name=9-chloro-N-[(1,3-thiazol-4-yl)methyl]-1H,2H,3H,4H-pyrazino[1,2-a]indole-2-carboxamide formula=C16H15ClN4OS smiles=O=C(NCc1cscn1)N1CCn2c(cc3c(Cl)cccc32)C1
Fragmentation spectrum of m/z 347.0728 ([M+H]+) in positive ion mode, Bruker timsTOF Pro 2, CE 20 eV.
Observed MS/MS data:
98.0066 (0.17), 141.0125 (0.58), 190.0430 (0.06), 207.0690 (1.00), 233.0484 (0.09), 347.0738 (0.08)
